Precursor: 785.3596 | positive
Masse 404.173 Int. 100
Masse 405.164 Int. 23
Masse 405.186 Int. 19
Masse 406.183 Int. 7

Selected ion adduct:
[2M+Na]+
Formula:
C17H27N5O3S
Unsaturation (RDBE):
7
MS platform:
Bruker timsTOF Pro 2
Which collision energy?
20 eV
Collision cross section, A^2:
278.2
